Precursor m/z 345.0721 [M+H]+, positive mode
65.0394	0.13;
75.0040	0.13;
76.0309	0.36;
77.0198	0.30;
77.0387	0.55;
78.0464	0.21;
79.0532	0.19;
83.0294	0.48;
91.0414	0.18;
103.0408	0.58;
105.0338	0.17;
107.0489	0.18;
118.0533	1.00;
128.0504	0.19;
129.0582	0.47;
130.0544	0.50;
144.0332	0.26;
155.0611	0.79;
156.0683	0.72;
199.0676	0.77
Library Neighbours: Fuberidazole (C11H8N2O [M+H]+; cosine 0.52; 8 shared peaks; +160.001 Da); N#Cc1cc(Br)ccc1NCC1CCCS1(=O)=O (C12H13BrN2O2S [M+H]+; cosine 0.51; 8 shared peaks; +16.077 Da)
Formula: C14H14F2N2O4S
Precursor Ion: C14H15F2N2O4S+
Diagnostic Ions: 77.0387 = phenyl
Groups: sulfone, alcohol, benzene ring
Smiles: CS(=O)(=O)c1ccc(-c2noc(C(F)(F)C3(O)CCC3)n2)cc1
Instrument: Bruker timsTOF Pro 2
Collision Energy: 60 eV
Ccs: 179.4
